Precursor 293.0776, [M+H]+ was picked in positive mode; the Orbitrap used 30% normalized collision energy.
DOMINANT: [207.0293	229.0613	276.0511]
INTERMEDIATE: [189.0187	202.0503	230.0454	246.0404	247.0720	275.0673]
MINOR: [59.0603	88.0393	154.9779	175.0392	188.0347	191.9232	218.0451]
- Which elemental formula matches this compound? C13H12N2O6
- Functional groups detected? carboxylic acid; amide; phenol; primary amine; benzene ring
- Exam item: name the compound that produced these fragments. HADA
- Any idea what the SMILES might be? NC(CNC(=O)c1cc2ccc(O)cc2oc1=O)C(=O)O
